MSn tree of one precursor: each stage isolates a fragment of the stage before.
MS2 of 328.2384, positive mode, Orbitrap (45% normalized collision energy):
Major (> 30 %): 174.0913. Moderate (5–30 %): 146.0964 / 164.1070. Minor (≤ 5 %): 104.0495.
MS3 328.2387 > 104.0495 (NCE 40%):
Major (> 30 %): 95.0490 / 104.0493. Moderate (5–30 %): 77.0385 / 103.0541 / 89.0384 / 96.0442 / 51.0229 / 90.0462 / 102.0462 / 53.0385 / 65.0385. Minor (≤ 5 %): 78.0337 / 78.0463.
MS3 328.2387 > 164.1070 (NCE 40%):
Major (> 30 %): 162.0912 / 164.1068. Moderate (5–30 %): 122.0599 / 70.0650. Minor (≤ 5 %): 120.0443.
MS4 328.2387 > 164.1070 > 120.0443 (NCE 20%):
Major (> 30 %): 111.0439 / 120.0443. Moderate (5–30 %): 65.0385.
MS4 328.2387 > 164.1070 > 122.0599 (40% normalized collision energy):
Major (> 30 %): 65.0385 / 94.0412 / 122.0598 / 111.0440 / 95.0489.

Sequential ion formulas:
C20H30N3O+ -(C13H24N2O)-> C7H6N+
C20H30N3O+ -(C10H16N2)-> C10H14NO+ -(C3H8)-> C7H6NO+
C20H30N3O+ -(C10H16N2)-> C10H14NO+ -(C3H6)-> C7H8NO+
Precursor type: [M+H]+. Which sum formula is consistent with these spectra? C20H29N3O. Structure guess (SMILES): O=C(c1cccc(N2CCCC2)c1)N1CCCC(C2CCNC2)C1.
